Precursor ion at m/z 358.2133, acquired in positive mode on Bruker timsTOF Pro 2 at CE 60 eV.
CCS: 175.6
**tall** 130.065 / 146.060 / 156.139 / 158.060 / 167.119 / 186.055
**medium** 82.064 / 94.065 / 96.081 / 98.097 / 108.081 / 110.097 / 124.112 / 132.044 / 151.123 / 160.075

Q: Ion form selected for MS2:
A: [M+H]+
Q: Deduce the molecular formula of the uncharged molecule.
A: C20H27N3O3
Q: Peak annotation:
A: 167.119 C9H15N2O+; 158.060 C10H8NO+; 156.139 C9H18NO+; 146.060 C9H8NO+; 130.065 C9H8N+
Q: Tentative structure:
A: COCCN1CCC(CNC(=O)Cn2ccc(=O)c3ccccc32)CC1
